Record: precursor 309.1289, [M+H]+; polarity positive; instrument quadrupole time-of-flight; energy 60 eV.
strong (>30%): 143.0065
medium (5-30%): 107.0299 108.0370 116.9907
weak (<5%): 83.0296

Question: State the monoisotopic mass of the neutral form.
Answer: 308.1204
Question: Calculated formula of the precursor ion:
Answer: C15H19ClFN4+
Question: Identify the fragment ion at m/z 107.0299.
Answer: C7H4F+
Question: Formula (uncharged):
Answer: C15H18ClFN4
Question: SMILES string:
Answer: Cn1cnnc1C1CCN(Cc2ccc(Cl)cc2F)CC1
